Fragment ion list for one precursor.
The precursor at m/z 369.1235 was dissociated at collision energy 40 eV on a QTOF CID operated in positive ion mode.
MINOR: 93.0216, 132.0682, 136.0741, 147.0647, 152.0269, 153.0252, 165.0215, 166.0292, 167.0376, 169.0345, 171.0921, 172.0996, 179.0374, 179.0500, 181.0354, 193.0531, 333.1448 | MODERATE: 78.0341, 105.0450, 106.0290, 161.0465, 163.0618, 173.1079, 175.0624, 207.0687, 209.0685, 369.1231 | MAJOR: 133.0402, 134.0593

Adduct [M+H]+ -> M = 369.1235 - 1.0073 = 368.1162 Da
Formula: C18H17ClN6O, +2.7 ppm, RDBE 13 (one of 118 candidates at 10 ppm).
Observed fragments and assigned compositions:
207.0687 C11H12ClN2+, loss of C7H6N4O
173.1079 C11H13N2+, loss of C7H5ClN4O
163.0618 C7H7N4O+, loss of C11H11ClN2
161.0465 C7H5N4O+, loss of C11H13ClN2
105.0450 C6H5N2+, loss of C12H13ClN4O
With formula C18H17ClN6O, the structure that explains the spectrum is Cn1nnc2cc(C(=O)N3CCN(C4CC4)c4cc(Cl)ccc43)cnc21.
